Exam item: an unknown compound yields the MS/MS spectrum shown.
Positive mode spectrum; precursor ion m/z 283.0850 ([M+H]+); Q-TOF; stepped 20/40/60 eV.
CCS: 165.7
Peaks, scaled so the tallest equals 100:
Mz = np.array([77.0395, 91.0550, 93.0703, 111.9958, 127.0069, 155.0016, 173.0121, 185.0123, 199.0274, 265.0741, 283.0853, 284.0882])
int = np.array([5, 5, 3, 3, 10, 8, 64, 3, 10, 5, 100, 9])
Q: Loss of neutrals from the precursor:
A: H2O (water) to 265.0741
Q: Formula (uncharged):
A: C13H15ClN2O3
Q: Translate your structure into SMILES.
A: C1CC2(C1)C(O)CC2Nc1ncc(C(=O)O)cc1Cl
Q: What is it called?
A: 5-chloro-6-({3-hydroxyspiro[3.3]heptan-1-yl}amino)pyridine-3-carboxylic acid
